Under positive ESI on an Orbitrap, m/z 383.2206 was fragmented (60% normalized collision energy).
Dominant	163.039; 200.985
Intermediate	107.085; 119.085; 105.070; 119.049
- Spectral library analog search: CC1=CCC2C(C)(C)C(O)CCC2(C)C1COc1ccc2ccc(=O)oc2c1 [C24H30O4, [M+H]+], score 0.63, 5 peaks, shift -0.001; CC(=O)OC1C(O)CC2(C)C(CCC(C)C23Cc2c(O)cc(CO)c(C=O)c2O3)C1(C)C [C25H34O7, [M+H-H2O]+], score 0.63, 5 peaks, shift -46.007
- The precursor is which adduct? [M+H-H2O]+
- Formula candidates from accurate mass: C10H26F6N10 (-1.8 ppm), C24H32O5 (-2.7 ppm), C17H37O8P (+3.2 ppm); 36 CHNOPSFCl formulas within 5 ppm
- Give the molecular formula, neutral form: C24H32O5
- Key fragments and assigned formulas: 163.039 C9H7O3+, 119.085 C9H11+, 107.085 C8H11+
- Assign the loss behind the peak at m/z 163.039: C15H24O
- Where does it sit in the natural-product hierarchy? Shikimates and Phenylpropanoids > Coumarins
- What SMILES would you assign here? CC1(O)CCC2C(C)(C)C(O)CCC2(C)C1COc1ccc2ccc(=O)oc2c1
- Annotated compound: 7-[(2,6-dihydroxy-2,5,5,8a-tetramethyl-3,4,4a,6,7,8-hexahydro-1H-naphthalen-1-yl)methoxy]chromen-2-one
- Which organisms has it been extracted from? Ferula assa-foetida, Ferula sinaica, among others
